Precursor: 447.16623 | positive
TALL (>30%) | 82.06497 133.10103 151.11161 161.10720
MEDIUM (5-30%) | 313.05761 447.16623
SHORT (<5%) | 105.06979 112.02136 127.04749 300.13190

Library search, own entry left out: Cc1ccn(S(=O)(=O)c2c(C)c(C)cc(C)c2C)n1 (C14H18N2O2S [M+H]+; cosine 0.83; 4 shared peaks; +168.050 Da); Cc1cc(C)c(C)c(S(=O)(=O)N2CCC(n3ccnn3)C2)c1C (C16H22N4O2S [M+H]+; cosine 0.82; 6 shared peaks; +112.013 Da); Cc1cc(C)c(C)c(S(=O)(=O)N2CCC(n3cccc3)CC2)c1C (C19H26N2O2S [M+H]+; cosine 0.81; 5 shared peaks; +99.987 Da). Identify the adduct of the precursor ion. [M+H]+. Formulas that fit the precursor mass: C13H27FN6O8S (-1.2 ppm), C25H26N4S2 (-2.1 ppm), C19H25F3N4O3S (-2.2 ppm), C17H24F6N4OS (+3.3 ppm), C15H21F3N10OS (+3.8 ppm); 116 CHNOPSFCl formulas within 5 ppm. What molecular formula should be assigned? C19H25F3N4O3S. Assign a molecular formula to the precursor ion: C19H26F3N4O3S+. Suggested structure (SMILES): Cc1cc(C)c(C)c(S(=O)(=O)N2CCC(n3nc(C(F)(F)F)n(C)c3=O)CC2)c1C. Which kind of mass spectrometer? Orbitrap ID-X. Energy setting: NCE 30%.
